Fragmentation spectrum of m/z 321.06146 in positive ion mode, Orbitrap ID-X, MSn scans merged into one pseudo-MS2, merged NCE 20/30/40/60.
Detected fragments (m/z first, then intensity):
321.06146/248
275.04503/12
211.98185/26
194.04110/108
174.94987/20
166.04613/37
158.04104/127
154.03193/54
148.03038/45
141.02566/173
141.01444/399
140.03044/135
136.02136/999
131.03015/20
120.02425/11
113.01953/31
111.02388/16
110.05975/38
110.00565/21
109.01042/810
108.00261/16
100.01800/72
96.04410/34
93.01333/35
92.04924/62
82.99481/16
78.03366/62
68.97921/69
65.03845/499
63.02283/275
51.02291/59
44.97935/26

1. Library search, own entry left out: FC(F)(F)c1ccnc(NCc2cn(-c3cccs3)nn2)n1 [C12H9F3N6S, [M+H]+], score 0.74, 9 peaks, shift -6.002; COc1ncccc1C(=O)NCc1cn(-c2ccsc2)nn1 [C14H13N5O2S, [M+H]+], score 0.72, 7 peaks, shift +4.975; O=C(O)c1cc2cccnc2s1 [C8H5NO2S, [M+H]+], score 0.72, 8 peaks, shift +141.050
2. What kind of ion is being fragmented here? [M+H]+
3. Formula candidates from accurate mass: C14H10F2N4OS (-0.5 ppm), C12H12F3N2O3P (+1.3 ppm), C15H16Cl2F2O (-1.4 ppm), C8H10ClFN8O3 (-2.1 ppm); 47 CHNOPSFCl formulas within 5 ppm
4. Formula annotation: C14H10F2N4OS
5. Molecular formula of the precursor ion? C14H11F2N4OS+
6. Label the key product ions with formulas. 158.04104 C7H6F2NO+; 141.01444 C7H3F2O+; 140.03044 C7H4F2N+; 113.01953 C6H3F2+; 93.01333 C6H2F+
7. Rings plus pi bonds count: 11
8. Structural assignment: O=C(NCc1cn(-c2ccsc2)nn1)c1c(F)cccc1F
